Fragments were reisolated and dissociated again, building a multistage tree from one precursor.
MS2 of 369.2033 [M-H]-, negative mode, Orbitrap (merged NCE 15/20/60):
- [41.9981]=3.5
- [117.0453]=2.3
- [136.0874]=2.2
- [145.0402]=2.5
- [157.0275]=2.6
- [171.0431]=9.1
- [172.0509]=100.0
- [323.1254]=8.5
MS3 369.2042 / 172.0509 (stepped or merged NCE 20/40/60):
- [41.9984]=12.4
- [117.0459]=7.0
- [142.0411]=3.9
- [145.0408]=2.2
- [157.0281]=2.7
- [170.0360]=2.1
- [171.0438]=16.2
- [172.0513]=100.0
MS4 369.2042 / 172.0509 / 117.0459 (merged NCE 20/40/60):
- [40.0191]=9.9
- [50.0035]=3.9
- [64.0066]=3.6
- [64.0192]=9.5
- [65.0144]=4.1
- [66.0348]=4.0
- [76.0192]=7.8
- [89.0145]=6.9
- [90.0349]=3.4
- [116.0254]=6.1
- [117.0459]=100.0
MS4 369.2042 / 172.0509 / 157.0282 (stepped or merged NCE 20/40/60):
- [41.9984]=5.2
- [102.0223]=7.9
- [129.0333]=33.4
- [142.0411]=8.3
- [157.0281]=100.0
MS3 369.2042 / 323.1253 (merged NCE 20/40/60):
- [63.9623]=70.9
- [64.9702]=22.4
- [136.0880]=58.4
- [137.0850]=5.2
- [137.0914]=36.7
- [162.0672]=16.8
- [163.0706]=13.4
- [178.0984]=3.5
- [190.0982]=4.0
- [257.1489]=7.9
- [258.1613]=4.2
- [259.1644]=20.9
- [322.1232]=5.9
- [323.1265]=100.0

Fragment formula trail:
C19H25N6O2-, minus C10H19N3O gives C9H6N3O-, minus C2HNO gives C7H5N2-
C19H25N6O2-, minus C10H19N3O gives C9H6N3O-, minus CH3 gives C8H3N3O-
C19H25N6O2-, minus C3H10 gives C16H15N6O2-
Suggest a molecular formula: C19H26N6O2. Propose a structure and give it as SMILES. CCN1CCN(C2CCN(C(=O)Nc3ccc(C)c4cn[nH]c34)CC2)C1=O.
